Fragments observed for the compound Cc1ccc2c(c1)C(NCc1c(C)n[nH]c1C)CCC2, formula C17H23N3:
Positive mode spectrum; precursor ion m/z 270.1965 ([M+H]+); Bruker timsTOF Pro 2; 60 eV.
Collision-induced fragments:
105.070 ... 100 / 109.076 ... 30 / 115.055 ... 46 / 117.070 ... 17 / 128.063 ... 24 / 129.070 ... 50 / 130.078 ... 60 / 145.102 ... 30
